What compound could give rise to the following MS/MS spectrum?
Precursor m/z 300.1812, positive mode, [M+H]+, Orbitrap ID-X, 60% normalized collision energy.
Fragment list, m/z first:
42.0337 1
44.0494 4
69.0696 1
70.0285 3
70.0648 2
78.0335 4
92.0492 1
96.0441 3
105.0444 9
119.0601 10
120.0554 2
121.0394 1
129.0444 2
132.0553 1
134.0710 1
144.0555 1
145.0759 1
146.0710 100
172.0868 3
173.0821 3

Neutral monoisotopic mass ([M+H]+): 300.1812 - 1.0073 = 299.1739 Da
8 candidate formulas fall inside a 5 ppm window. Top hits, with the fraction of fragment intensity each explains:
C16H29NS2 -0.7 ppm, 9%
C15H25NO5 +2.2 ppm, 13%
C16H21N5O -2.3 ppm, 100%
The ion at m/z 146.0710 discriminates the candidates: C16H21N5O gives C8H8N3+, while C15H25NO5 offers no subformula.
Going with C16H21N5O here - most fragments fit it, -2.3 ppm off, RDBE 9.
Observed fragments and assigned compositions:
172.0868 C10H10N3+, loss of C6H12N2O
146.0710 C8H8N3+, loss of C8H14N2O
119.0601 C7H7N2+, loss of C9H15N3O
105.0444 C6H5N2+, loss of C10H17N3O
96.0441 C5H6NO+, loss of C11H16N4
78.0335 C5H4N+, loss of C11H18N4O
44.0494 C2H6N+, loss of C14H16N4O
Fragmentation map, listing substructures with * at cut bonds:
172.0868 *CCN(CC*)c1ncccc1C#N
105.0444 *c1ncccc1C#N
78.0335 *c1cccnc1*
The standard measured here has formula C16H21N5O and structure N#Cc1cccnc1N1CCN(C(=O)NCC2CCC2)CC1.
